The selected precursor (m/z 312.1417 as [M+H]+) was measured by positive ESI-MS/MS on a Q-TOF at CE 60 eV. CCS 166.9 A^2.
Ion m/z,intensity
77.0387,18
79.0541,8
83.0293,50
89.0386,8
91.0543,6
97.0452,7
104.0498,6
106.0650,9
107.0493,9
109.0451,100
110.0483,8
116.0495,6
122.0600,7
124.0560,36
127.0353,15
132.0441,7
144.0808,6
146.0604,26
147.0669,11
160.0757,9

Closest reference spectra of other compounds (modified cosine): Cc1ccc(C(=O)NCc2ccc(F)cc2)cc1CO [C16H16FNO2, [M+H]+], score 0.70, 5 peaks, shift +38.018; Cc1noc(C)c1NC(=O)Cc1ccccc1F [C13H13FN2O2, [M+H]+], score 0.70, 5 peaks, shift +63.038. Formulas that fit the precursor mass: C19H21NOS (+0.1 ppm), C11H17N7O4 (+0.7 ppm), C16H19F2NO3 (+3.6 ppm), C13H23F2NO3S (-7.2 ppm), C12H26NO4PS (+7.7 ppm); 28 CHNOPSFCl formulas within 10 ppm. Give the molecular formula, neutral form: C16H19F2NO3. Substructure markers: 77.0387 = phenyl. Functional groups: imide, benzene ring. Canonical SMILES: CCC1(CC)CC(=O)N(c2cccc(OC(F)F)c2C)C1=O.
